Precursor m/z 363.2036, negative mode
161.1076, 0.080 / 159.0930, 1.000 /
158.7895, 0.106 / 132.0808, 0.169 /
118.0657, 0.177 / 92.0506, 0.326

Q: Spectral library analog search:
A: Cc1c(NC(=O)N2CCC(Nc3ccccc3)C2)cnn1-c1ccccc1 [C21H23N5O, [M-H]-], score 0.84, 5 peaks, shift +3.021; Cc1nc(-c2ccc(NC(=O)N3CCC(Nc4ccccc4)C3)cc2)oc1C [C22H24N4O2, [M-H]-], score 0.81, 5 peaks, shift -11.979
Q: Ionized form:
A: [M+HCOO]-
Q: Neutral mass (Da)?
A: 318.2056
Q: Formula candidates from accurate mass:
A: C17H26N4O2 (-0.6 ppm), C12H27ClN8 (+2.1 ppm), C12H26F4N4O (+3.5 ppm), C15H31N2O3P (-5.8 ppm), C16H31ClN2O2 (-6.3 ppm); 13 CHNOPSFCl formulas within 10 ppm
Q: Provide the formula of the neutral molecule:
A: C17H26N4O2
Q: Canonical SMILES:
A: CC(C)C(=O)NCCNC(=O)N1CCC(Nc2ccccc2)C1
Q: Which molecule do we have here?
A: 2-methyl-N-(2-{[3-(phenylamino)pyrrolidine-1-carbonyl]amino}ethyl)propanamide
Q: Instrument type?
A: Bruker timsTOF Pro 2
Q: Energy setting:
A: 60 eV
Q: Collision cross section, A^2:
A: 191.6
